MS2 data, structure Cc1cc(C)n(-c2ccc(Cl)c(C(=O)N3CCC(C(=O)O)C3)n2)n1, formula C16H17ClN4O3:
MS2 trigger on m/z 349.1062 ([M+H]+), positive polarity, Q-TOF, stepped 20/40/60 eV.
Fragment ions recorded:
strong (>30%): 171.080 206.049 [C10H9ClN3+] 349.107 [C16H18ClN4O3+]
medium (5-30%): 170.072 [C10H8N3+] 234.043 [C11H9ClN3O+] 331.097 [C16H16ClN4O2+]
weak (<5%): 143.061 156.056 [C9H6N3+] 252.054 295.119 [C16H15N4O2+]
